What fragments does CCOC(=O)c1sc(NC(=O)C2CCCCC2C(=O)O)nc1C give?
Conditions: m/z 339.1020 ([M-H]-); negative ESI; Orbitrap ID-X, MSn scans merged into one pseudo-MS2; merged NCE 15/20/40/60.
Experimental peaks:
m/z;Abund;Annotation
58.9960;0.055;
65.0144;0.051;
83.9913;0.052;
97.9706;0.056;
111.0022;0.587;C4H3N2S-
138.9970;1.000;C5H3N2OS-
185.0382;0.842;C7H9N2O2S-
339.1011;0.039;C15H19N2O5S-
